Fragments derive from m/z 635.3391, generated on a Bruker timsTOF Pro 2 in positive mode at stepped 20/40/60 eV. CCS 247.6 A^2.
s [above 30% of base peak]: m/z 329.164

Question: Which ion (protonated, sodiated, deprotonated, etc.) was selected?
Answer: [2M+Na]+
Question: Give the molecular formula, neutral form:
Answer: C17H23FN2O2
Question: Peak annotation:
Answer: 329.164 C17H23FN2NaO2+
